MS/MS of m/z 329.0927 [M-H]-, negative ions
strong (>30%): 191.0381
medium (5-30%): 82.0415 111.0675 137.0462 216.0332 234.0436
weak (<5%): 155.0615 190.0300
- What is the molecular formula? C15H15ClN6O
- Unsaturation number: 11
- What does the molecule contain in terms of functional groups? amide; benzene ring; imidazole; aryl chloride
- What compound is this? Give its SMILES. c1(-c2cccc(Cl)c2)nc(C(=O)NCCc2nnc[nH]2)c(C)[nH]1
- Which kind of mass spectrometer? Bruker timsTOF Pro 2
- Collision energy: 40 eV
- CCS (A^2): 179.2
